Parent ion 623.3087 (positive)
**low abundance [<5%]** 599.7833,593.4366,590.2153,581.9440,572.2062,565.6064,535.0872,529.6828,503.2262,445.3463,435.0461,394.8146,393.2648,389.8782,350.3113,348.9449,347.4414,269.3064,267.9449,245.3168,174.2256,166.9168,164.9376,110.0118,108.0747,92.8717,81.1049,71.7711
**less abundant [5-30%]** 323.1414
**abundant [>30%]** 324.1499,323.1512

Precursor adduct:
[2M+Na]+
Formula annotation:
C16H20N4O2
Putative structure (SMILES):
c1cc(C)c(CNC(=O)c2n[nH]c3c2CC(C)OC3C)cn1
MS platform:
Bruker timsTOF Pro 2
Which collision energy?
20 eV
CCS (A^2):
249.2
